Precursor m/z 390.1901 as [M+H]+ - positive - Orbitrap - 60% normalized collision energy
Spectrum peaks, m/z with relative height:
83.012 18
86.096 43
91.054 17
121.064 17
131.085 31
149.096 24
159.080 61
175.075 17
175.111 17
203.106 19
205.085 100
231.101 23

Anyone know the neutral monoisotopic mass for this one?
389.1838
Precursor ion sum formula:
C21H28NO6+
Which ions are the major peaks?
205.085 C12H13O3+, 159.080 C11H11O+, 86.096 C5H12N+
Which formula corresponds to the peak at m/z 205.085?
C12H13O3+
Q: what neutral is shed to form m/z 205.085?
C9H15NO3
Anything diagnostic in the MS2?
86.096 = leucine/isoleucine immonium
MolecularFormula:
C21H27NO6
IHD?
9
What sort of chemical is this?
Organic acids and derivatives > Carboxylic acids and derivatives
Which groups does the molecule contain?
carboxylic acid, amide, benzene ring
Connectivity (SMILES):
Cc1c(C)c2ccc(OC(C)C(=O)NC(CC(C)C)C(=O)O)c(C)c2oc1=O
